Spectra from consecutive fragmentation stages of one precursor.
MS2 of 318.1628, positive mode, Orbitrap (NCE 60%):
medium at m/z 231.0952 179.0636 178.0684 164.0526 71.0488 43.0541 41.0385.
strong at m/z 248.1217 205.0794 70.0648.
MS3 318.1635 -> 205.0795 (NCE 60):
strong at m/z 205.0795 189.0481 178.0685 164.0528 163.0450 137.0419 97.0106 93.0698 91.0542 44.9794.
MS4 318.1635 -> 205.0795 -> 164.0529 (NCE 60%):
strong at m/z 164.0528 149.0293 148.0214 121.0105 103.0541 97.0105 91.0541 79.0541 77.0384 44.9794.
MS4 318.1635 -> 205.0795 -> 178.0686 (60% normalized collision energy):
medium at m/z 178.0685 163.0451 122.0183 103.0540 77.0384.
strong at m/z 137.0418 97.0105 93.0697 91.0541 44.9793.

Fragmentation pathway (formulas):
C17H24N3OS+ -(C6H11NO)-> C11H13N2S+ -(C2H3N)-> C9H10NS+
C17H24N3OS+ -(C6H11NO)-> C11H13N2S+ -(CHN)-> C10H12NS+
Adduct: [M+H]+
Formula: C17H23N3OS
Smiles: CCCC(=O)N1CCN(c2nc3cc(C)cc(C)c3s2)CC1
